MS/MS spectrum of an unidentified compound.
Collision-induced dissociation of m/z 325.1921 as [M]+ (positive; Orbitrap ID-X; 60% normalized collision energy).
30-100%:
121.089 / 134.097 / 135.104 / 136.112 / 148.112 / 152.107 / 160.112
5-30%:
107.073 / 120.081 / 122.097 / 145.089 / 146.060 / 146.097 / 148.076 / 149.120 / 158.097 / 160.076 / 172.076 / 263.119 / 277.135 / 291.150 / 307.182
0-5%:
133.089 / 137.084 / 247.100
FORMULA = C20H25N2O2+
SMILES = CC=C1C[N+]2(C)C3CC1C(CO)C2Cc1c3[nH]c2ccc(O)cc12
NAME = Spegatrine
